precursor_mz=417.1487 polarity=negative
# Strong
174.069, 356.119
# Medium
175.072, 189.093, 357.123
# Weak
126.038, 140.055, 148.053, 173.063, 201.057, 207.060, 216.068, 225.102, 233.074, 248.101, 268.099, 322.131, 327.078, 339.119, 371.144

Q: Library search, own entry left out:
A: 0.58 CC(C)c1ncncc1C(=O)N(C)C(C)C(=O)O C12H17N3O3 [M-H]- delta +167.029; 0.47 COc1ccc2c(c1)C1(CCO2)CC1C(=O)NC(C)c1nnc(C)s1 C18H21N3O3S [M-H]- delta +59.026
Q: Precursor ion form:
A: [M+HCOO]-
Q: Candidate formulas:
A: C20H24N2O3S (-0.7 ppm), C15H24F4N2O2S (+2.8 ppm), C16H23F2N4O2P (-5.8 ppm); 97 CHNOPSFCl formulas within 10 ppm
Q: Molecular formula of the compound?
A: C20H24N2O3S
Q: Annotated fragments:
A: 356.119 C19H20N2O3S-; 189.093 C12H13O2-; 174.069 C11H10O2-
Q: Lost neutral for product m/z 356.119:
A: C2H5O2
Q: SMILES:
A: COc1ccc2c(c1)C1(CCO2)CC1C(=O)NCc1nc(C(C)C)cs1
Q: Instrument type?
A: Bruker timsTOF Pro 2
Q: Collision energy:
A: 40 eV
Q: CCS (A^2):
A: 218.6
